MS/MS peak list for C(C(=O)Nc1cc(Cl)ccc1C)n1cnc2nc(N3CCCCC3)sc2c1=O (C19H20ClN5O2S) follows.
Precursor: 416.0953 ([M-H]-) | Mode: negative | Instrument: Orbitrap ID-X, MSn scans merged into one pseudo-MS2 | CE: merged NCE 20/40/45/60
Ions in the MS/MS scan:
416.0949: 198 C19H19ClN5O2S-, 249.0814: 678 C11H13N4OS-, 235.0658: 1000 C10H11N4OS-, 191.0031: 213 C7H3N4OS-, 179.0031: 45 C6H3N4OS-, 165.9953: 125, 151.9923: 33 C5H2N3OS-, 111.0023: 50, 108.0202: 59, 83.9913: 35, 81.9756: 59, 41.9983: 76 CNO-
